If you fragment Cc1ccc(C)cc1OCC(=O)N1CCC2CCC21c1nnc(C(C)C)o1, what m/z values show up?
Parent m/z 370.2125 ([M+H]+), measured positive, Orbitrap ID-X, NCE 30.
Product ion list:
MAJOR: 135.0801, 150.1022, 191.1177, 220.1081, 220.1445
MODERATE: 82.0648, 96.0804, 97.0757, 179.1178, 193.1011, 208.1446, 247.1439, 248.1394, 258.1496, 370.2113
